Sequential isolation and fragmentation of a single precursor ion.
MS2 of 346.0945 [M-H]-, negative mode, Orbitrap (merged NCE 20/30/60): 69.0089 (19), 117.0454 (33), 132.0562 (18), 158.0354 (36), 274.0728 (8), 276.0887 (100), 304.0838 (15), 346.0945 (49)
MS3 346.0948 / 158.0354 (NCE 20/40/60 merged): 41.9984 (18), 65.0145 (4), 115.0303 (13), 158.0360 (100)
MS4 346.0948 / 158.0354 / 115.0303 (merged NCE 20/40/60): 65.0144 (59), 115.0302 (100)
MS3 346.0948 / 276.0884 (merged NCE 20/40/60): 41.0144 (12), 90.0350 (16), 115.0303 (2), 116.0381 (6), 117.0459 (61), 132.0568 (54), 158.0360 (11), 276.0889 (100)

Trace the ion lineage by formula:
C18H12N5O3-, minus C10H8N2O2 gives C8H4N3O-, minus CHNO gives C7H3N2-
- Best-fit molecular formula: C18H13N5O3
- Proposed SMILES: Cc1nc(-c2cccc(NC(=O)c3ccc(-c4ncon4)cc3)c2)no1
